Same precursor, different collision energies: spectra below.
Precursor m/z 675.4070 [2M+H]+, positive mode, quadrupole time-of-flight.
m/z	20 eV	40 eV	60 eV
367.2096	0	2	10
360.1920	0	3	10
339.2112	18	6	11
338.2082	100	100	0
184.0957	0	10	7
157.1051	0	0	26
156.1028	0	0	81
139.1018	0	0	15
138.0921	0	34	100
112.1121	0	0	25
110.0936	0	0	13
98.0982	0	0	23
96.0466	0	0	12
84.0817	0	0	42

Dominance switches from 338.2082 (C17H28N3O4+) to 138.0921 (C8H12NO+) across the collision energy range.
fragments: 338.2082 C17H28N3O4+, 184.0957 C9H14NO3+, 156.1028 C8H14NO2+, 138.0921 C8H12NO+, 112.1121 C7H14N+, 98.0982 C6H12N+, 84.0817 C5H10N+
formula: C17H27N3O4
smiles: COC(=O)C1(C)CN(C(=O)NC2CC(=O)N(C3CC3C)C2)CC1C
